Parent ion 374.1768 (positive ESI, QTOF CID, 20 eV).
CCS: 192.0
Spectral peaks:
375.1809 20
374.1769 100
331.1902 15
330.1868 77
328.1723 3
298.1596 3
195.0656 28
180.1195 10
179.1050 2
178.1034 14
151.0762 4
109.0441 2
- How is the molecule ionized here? [M+H]+
- Which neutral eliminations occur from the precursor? CO2 (carbon dioxide) to 330.1868
- Formula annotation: C21H24FNO4
- Canonical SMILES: COc1cc(OC)cc(C(C(=O)O)N2CC(c3ccc(F)cc3)CC2C)c1
